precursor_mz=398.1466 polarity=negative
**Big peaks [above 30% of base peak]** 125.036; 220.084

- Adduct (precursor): [M+HCOO]-
- Neutral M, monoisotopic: 353.1488
- Candidate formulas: C16H21F2N5S (-0.5 ppm), C18H19N5O3 (-1.1 ppm), C15H28FNO3S2 (-3.0 ppm), C15H20FN5O4 (-4.3 ppm), C21H23NO2S (+9.8 ppm); 52 CHNOPSFCl formulas within 10 ppm
- Top-ranked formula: C18H19N5O3
- What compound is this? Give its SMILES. CNC(=O)C1Cn2c(C)nnc2CN1C(=O)c1cc2cc(C)ccc2o1
- Identify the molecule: N,3-dimethyl-7-(5-methyl-1-benzofuran-2-carbonyl)-5H,6H,7H,8H-[1,2,4]triazolo[4,3-a]pyrazine-6-carboxamide
- Instrument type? Bruker timsTOF Pro 2
- Collision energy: 20/40/60 eV combined
- Collision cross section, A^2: 252.8
